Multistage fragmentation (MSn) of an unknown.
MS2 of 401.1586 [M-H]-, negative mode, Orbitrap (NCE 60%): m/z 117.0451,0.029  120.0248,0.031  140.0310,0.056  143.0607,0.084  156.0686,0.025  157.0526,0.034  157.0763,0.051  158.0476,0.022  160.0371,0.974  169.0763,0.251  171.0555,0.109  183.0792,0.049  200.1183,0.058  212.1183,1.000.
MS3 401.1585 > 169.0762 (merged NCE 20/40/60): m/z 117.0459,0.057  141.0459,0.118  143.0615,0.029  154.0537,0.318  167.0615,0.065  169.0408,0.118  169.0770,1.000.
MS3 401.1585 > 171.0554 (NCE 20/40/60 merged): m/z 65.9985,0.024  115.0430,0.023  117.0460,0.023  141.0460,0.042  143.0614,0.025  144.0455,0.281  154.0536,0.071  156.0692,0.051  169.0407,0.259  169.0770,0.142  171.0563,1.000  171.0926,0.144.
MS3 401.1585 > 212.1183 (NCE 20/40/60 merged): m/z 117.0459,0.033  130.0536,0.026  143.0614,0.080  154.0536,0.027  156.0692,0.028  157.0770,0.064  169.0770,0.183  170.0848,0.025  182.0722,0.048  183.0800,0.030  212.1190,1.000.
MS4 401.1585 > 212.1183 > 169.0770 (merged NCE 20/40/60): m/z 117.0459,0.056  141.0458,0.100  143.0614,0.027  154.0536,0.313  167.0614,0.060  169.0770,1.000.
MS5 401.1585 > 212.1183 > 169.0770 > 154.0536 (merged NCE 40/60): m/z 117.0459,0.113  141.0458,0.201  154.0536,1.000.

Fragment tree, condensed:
C21H20F3N4O- -(C10H11F3N2O)-> C11H9N2-
C21H20F3N4O- -(C8H6F3NO)-> C13H14N3- -(C2H5N)-> C11H9N2- -(CH3)-> C10H6N2-
FORMULA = C21H21F3N4O
SMILES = O=C(CN1CCC(c2nc3ccccc3[nH]2)CC1)Nc1ccccc1C(F)(F)F
